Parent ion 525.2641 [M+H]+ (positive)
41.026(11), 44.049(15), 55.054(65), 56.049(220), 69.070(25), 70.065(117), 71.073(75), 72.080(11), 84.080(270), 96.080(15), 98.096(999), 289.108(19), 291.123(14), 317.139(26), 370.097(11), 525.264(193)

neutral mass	524.2570
formula	C27H36N6O3S
precursor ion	C27H37N6O3S+
fragments	98.096 C6H12N+, 84.080 C5H10N+, 71.073 C4H9N+, 70.065 C4H8N+, 56.049 C3H6N+
class	Benzenesulfonamides
name	Fedratinib
smiles	Cc1cnc(Nc2ccc(OCCN3CCCC3)cc2)nc1Nc1cccc(S(=O)(=O)NC(C)(C)C)c1
instrument	Orbitrap ID-X, MSn scans merged into one pseudo-MS2
collision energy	merged NCE 15/20/40/45/60
